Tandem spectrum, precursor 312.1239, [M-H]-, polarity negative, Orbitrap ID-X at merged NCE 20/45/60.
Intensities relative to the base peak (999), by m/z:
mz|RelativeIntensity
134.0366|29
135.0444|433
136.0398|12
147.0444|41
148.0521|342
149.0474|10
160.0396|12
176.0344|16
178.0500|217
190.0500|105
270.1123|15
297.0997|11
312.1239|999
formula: C18H19NO4
smiles: COc1ccc(CCNC(=O)C=Cc2ccc(O)c(O)c2)cc1
name: N-Caffeoyl O-methyltyramine
